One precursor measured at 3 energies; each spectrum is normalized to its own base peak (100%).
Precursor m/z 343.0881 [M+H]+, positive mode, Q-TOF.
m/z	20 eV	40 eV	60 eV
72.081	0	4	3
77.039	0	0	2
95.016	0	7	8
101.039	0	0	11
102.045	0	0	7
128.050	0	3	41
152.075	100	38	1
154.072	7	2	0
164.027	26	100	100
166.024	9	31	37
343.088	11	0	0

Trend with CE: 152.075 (C5H14NO2S+) dominant early, 164.027 (C9H7ClN+) dominant late.
fragments	164.027 C9H7ClN+; 152.075 C5H14NO2S+; 128.050 C9H6N+; 101.039 C8H5+
formula	C15H19ClN2O3S
smiles	CC(CS(C)(=O)=O)N(C)C(=O)Cc1c[nH]c2cc(Cl)ccc12
